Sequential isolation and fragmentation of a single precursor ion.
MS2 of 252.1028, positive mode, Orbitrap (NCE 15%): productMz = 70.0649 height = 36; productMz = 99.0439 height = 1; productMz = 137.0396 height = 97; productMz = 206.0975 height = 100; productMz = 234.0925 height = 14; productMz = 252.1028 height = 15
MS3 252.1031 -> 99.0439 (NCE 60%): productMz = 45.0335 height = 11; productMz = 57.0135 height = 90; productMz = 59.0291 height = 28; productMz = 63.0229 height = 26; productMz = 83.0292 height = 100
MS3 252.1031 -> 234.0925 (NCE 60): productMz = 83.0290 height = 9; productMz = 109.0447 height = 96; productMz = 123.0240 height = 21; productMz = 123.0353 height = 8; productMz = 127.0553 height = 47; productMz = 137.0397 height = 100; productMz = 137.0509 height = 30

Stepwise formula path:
C13H15FNO3+ -(C8H8FNO)-> C5H7O2+
C13H15FNO3+ -(H2O)-> C13H13FNO2+
ADDUCT	[M+H]+
FORMULA	C13H14FNO3
SMILES	Cc1cc(F)cc(C(=O)NC2(C(=O)O)CCC2)c1
